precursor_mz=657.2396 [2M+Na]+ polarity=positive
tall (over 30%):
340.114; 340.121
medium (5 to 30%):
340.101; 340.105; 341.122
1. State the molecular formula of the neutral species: C17H19NO5
2. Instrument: Bruker timsTOF Pro 2
3. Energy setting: 20 eV
4. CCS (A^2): 226.8
